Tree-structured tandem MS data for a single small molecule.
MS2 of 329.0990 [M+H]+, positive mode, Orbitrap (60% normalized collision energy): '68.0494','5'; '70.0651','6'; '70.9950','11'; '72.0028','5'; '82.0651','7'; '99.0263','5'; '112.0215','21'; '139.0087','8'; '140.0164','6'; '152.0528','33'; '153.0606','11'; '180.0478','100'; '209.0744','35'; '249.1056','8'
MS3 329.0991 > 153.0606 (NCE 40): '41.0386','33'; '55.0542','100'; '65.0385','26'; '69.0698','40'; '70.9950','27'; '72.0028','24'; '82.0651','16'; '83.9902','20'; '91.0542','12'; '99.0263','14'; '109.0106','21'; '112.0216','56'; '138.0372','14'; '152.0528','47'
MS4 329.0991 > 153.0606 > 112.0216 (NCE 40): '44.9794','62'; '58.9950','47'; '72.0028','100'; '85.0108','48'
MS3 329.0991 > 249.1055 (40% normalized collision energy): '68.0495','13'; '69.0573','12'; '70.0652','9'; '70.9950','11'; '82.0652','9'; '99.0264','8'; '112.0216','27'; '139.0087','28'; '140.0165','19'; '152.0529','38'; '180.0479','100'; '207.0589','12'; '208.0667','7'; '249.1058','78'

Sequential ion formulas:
C14H21N2O3S2+ -(C6H10NO3S)-> C8H11NS+ -(C3H5)-> C5H6NS+
C14H21N2O3S2+ -(CH4O2S)-> C13H17N2OS+
Provide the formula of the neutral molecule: C14H20N2O3S2. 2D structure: Cc1nc(CC2CC2)sc1C(=O)N1CCC(S(C)(=O)=O)C1.
